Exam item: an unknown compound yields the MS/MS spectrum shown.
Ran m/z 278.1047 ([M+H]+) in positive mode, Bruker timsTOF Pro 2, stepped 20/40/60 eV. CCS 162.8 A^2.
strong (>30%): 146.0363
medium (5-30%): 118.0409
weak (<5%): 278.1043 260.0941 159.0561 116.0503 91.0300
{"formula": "C15H11N5O", "smiles": "O=C(Nc1ccc2[nH]ccc2c1)c1cnn2cccnc12"}
